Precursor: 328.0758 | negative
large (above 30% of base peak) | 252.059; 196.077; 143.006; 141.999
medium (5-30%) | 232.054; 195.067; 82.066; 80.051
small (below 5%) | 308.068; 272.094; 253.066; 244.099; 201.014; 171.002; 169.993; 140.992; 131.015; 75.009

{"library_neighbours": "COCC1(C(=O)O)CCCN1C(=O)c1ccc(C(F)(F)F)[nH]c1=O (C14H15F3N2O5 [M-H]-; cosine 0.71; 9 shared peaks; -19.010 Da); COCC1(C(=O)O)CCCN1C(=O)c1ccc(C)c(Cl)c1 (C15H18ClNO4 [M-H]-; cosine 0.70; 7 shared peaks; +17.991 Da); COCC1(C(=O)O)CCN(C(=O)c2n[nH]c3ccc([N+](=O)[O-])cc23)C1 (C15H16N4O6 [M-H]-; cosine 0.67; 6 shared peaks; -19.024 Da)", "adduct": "[M-H]-", "formula": "C15H17ClFNO4", "precursor_ion": "C15H16ClFNO4-", "smiles": "COCC1(C(=O)O)CCCN1C(=O)c1ccc(C)c(Cl)c1F", "instrument": "Bruker timsTOF Pro 2", "collision_energy": "40 eV", "ccs": "171.2"}
